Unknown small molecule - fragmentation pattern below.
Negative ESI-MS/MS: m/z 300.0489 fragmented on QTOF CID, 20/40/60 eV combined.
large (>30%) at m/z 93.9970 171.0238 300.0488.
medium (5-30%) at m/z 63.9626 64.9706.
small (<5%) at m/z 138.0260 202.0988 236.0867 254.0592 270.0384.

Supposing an [M-H]- ion, M works out to 300.0489 + 1.0073 = 301.0562 Da.
Candidates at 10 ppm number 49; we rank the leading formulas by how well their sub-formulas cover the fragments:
C8H16FN3O4S2 -1.5 ppm, 100%
C11H15N3O3S2 +2.3 ppm, 100%
C9H20NO4PS2 -3.2 ppm, 100%
Fragment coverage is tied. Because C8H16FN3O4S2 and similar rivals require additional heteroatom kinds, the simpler C11H15N3O3S2 is chosen (+2.3 ppm; RDBE 6).
Identify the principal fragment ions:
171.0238 C6H7N2O2S-, loss of C5H7NOS
93.9970 CH4NO2S-, loss of C10H10N2OS
64.9706 HO2S-, loss of C11H13N3OS
63.9626 O2S-, loss of C11H14N3OS
Output: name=6-(methylsulfamoyl)-N-[(thietan-3-yl)methyl]pyridine-3-carboxamide; formula=C11H15N3O3S2; smiles=CNS(=O)(=O)c1ccc(C(=O)NCC2CSC2)cn1
